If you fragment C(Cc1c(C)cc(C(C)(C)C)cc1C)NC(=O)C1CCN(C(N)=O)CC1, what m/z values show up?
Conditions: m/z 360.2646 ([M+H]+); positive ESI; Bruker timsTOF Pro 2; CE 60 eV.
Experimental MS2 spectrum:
m/e: 84.0812,91.0549,105.0705,112.0765,119.0864,131.0866,133.1020,135.1179,147.1176,159.1178,174.1416,189.1645
rel_int: 97,11,30,12,21,25,100,8,25,56,49,61
ion: C5H10N+,C7H7+,C8H9+,C6H10NO+,C9H11+,C10H11+,C10H13+,C10H15+,C11H15+,C12H15+,C13H18+,C14H21+
Ion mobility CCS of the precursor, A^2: 191.0
